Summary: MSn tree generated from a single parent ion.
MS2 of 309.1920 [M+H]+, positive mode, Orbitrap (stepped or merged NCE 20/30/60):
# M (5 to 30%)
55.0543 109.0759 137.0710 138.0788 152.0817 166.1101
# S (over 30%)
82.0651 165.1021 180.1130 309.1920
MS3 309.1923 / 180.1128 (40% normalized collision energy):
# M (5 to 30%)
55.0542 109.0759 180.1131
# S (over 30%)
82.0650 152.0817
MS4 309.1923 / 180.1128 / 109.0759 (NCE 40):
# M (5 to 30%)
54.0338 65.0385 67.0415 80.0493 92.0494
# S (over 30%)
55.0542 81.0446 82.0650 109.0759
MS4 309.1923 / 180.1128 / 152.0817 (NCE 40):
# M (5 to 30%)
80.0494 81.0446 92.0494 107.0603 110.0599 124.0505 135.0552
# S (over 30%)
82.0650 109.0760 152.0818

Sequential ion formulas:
C15H25N4O3+, minus C6H11NO2 gives C9H14N3O+, minus C3H5NO gives C6H9N2+
C15H25N4O3+, minus C6H11NO2 gives C9H14N3O+, minus C2H4 gives C7H10N3O+
Formula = C15H24N4O3
Smiles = CCNC(=O)N1CCCCC1c1nnc(C2CCOCC2)o1
